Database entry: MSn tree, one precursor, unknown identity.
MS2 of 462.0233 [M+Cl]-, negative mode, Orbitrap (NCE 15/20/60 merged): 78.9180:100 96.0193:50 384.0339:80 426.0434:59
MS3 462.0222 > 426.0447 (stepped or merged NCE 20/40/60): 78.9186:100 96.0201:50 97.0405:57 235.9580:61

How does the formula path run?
C20H18BrClN3O3- -(ClH)-> C20H17BrN3O3-
Question: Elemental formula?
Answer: C20H18BrN3O3
Question: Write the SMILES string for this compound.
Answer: O=C(Nc1cc(C)on1)C(Cc1ccccc1)NC(=O)c1cccc(Br)c1
